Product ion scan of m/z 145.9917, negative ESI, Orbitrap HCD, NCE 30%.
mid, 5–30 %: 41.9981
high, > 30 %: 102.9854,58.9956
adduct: [M-H]-
formula: C4H5NO3S
fragments: 102.9854 C3H3O2S-, 58.9956 C2H3S-, 41.9981 CNO-
diagnostic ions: 41.9981 = cyanate
class: Amino acids, peptides, and analogues
smiles: C1SC(=O)NC1C(=O)O
name: Procysteine
